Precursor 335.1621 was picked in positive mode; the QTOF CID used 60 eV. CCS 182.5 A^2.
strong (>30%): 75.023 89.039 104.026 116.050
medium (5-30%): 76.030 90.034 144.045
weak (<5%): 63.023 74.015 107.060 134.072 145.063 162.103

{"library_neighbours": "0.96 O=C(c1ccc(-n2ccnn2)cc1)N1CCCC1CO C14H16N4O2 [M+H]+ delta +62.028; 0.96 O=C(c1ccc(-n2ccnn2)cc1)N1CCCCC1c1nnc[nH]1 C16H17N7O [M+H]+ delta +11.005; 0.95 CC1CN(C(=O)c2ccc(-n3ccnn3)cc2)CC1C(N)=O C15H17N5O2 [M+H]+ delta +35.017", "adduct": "[M+H]+", "neutral_mass": "334.1542", "formula": "C18H18N6O", "smiles": "O=C(c1ccc(-n2ccnn2)cc1)N1CCCCC1c1ncccn1"}
